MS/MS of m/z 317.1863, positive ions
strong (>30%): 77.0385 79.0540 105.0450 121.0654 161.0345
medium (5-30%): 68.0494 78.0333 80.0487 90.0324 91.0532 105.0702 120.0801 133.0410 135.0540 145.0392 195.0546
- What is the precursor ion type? [M+H]+
- Neutral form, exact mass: 316.1787
- MolecularFormula: C18H24N2O3
- Fragment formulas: 135.0540 C7H7N2O+; 121.0654 C8H9O+; 105.0702 C8H9+; 105.0450 C6H5N2+; 90.0324 C6H4N+; 79.0540 C6H7+; 77.0385 C6H5+; 68.0494 C4H6N+
- How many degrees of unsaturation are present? 8
- Proposed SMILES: Cc1noc(C)c1CC(=O)NCc1cccc(COC(C)C)c1
- Instrument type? Bruker timsTOF Pro 2
- Energy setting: 60 eV
- CCS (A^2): 178.0
